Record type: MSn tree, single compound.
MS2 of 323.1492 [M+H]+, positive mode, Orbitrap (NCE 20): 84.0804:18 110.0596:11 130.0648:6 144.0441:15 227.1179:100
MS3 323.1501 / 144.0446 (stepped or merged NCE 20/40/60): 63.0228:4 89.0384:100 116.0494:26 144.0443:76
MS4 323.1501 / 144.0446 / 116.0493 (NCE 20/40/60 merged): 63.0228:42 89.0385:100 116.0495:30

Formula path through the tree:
C18H19N4O2+, minus C9H13N3O gives C9H6NO+, minus CO gives C8H6N+
Formula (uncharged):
C18H18N4O2
Translate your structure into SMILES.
O=C(c1cc2ccccc2[nH]1)N1CCCC(Oc2cnccn2)C1
